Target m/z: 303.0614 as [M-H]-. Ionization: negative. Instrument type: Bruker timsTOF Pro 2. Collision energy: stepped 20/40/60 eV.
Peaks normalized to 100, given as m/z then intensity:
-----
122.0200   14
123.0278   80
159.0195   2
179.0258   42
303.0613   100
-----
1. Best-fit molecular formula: C15H13FN2O2S
2. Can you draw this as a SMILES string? NC(=O)c1cc(NC(=O)c2sccc2C2CC2)ccc1F
